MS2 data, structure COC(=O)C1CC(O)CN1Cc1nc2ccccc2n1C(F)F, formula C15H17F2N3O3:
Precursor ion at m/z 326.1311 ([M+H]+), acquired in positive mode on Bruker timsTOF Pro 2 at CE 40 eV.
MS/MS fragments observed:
82.0656[36] 100.0760[152] 130.0868[999] 158.0818[691] 181.0579[74]
CCS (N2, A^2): 170.2
